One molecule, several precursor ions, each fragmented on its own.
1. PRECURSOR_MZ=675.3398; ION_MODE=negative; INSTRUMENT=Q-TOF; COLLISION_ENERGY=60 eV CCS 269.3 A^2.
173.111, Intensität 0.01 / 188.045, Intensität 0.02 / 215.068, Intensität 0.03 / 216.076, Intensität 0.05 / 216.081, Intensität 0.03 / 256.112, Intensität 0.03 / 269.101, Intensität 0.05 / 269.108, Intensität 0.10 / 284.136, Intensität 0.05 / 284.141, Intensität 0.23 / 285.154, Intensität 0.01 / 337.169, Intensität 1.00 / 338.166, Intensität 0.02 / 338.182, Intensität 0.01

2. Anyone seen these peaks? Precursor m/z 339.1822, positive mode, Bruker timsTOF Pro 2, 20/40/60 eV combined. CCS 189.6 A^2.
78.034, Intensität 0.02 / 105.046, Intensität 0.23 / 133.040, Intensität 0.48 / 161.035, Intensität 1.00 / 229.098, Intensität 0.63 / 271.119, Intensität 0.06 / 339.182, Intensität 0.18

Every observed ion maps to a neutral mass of 338.1735 from 675.3398 as [2M-H]-, 338.1749 from 339.1822 as [M+H]+.
FORMULA	C19H22N4O2
FRAGMENTS	from the [M+H]+ precursor, 271.119 C14H15N4O2+; 229.098 C13H13N2O2+; 161.035 C8H5N2O2+; 133.040 C7H5N2O+; 105.046 C6H5N2+
SMILES	N#CCCN(C(=O)c1ccc2c(c1)[nH]c(=O)n2C1CCCC1)C1CC1
